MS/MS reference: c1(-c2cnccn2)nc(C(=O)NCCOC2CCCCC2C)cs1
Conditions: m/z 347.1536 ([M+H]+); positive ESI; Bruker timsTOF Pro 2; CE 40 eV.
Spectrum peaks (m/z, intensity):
# Mass	int %
190.0076	100
233.0501	24
189.0238	16
208.0185	9
162.0132	6
234.0488	3
97.1021	2
251.0607	2
Collision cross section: 188.3
